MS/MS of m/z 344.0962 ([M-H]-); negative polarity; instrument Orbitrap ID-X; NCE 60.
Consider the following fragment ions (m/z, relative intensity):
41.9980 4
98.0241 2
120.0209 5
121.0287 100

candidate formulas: C18H19NO4S (0.0 ppm), C10H21ClFN5O3S (-0.8 ppm), C11H19N7O2S2 (-2.0 ppm), C19H12FN5O (+2.6 ppm), C13H22F3NO2S2 (-2.7 ppm); 39 CHNOPSFCl formulas within 5 ppm
formula: C18H19NO4S
fragments: 41.9980 CNO-
smiles: COC(=O)c1ccc(C(=O)NCC2(O)CCCc3sccc32)cc1
